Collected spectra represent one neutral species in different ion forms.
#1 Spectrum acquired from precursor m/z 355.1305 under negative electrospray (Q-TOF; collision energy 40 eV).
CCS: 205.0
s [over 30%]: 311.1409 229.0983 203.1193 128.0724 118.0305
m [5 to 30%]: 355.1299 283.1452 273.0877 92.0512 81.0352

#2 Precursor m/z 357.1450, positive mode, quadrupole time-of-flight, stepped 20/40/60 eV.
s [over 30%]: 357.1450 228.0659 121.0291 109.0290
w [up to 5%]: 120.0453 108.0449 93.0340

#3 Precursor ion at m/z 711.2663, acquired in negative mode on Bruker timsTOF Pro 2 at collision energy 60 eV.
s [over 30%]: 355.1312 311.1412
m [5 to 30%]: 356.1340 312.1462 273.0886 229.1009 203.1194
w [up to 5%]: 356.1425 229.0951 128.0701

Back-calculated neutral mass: 356.1378 from 355.1305 as [M-H]-; 356.1377 from 357.1450 as [M+H]+; 356.1368 from 711.2663 as [2M-H]-.
Write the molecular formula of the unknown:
C19H20N2O5
Major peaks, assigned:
from the [M-H]- precursor, 311.1409 C18H19N2O3-; 229.0983 C13H13N2O2-; 203.1193 C12H15N2O-; 128.0724 C6H10NO2-; 118.0305 C7H4NO-
Canonical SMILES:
C1CN(C(=O)c2ccc(NC(=O)c3ccc(C)o3)cc2)CCC1C(=O)O
